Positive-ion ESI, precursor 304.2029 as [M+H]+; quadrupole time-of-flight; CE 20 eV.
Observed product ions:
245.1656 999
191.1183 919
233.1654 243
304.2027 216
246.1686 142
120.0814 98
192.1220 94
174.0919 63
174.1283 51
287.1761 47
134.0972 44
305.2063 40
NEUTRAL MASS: 303.1947
PRECURSOR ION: C17H26N3O2+
FRAGMENTS: 245.1656 C15H21N2O+; 233.1654 C14H21N2O+; 191.1183 C11H15N2O+
FORMULA: C17H25N3O2
RDBE: 7
GROUPS: amide; aniline nitrogen; benzene ring
SMILES: C(=O)(CN(CCC(N)=O)c1cccc(C)c1)N(C)CC1CC1
